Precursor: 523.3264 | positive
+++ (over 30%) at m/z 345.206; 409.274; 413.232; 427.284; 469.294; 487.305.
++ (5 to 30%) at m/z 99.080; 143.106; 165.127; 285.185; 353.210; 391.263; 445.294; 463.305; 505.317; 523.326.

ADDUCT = [M+H]+
NEUTRAL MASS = 522.3193
FORMULA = C29H46O8
FRAGMENTS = 487.305 C29H43O6+, 469.294 C29H41O5+, 427.284 C27H39O4+, 413.232 C25H33O5+, 345.206 C21H29O4+
CLASS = Lipids and lipid-like molecules > Steroids and steroid derivatives
GROUPS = ester; ketone; alcohol; steroid-type tetracycle
SMILES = CC(=O)OC1CC2C(=O)C=C3C(CCC4(C)C(C(C)(O)C(O)CCC(C)(C)O)CCC34O)C2(C)CC1O
NAME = 3-O-Acetyl-20-hydroxyecdysone
INSTRUMENT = Orbitrap ID-X
COLLISION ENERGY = 15% (normalized)
